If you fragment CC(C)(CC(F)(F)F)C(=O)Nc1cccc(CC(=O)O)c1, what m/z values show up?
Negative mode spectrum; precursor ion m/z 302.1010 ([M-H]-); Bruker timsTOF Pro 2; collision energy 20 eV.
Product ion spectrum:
170.0978	12
198.0923	3
218.0982	100
238.1046	34
258.1107	50
262.0881	3
282.0948	2
302.1010	5
Ion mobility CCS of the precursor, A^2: 166.5
